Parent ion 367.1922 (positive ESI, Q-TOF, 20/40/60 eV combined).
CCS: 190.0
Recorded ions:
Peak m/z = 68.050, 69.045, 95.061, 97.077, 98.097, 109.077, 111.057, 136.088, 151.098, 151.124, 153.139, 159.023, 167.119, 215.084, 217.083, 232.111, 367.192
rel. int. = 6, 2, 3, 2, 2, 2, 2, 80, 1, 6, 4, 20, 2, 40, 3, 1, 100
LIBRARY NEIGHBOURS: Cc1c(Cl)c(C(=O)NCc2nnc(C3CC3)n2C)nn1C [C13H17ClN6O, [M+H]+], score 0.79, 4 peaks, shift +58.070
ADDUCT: [M+H]+
CANDIDATE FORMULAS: C20H27FO5 (+1.8 ppm), C16H26N6O2S (+3.1 ppm), C13H30N6O2S2 (-6.1 ppm), C17H35O2PS2 (+9.1 ppm); 57 CHNOPSFCl formulas within 10 ppm
FORMULA: C16H26N6O2S
FRAGMENTS: 215.084 C9H15N2O2S+, 136.088 C7H10N3+, 68.050 C4H6N+
SMILES: n1c(C)c(S(=O)(=O)NC2CCCn3nc(C)nc32)c(C)n1CC(C)C
